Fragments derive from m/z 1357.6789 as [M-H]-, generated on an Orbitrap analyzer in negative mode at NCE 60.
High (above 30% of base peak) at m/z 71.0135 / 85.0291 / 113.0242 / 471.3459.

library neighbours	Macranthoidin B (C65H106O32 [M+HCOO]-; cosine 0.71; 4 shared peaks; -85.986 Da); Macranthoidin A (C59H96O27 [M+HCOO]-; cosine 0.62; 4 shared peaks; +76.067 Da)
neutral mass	1358.6871
formula	C67H106O28
fragments	471.3459 C30H47O4-; 113.0242 C5H5O3-; 85.0291 C4H5O2-; 71.0135 C3H3O2-
class	Prenol lipids / Terpene glycosides
smiles	C=CC(C)(O)CCC=C(C)C(=O)OC1CC2(C(=O)O)CCC3(C)C(=CCC4C5(C)CCC(OC6OC(COC7OCC(O)C(O)C7O)C(O)C(OC7OCC(O)C(O)C7O)C6OC6OC(CO)C(O)C(O)C6OC6OCC(O)C(O)C6O)C(C)(C)C5CCC43C)C2CC1(C)C
